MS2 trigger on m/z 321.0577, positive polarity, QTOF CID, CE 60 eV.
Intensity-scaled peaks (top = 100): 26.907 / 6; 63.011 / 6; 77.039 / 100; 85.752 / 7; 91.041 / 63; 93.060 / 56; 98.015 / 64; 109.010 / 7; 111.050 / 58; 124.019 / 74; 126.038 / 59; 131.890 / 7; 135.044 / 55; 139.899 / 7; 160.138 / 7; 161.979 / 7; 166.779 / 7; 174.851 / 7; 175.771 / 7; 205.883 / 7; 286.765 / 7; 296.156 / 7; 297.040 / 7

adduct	[M+H]+
formula	C11H16N2O5S2
groups	carboxylic acid; amide; sulfonamide; thiophene
name	(2S)-2-[5-(2-acetamidoethyl)thiophene-2-sulfonamido]propanoic acid
smiles	CC(=O)NCCc1ccc(S(=O)(=O)NC(C)C(=O)O)s1
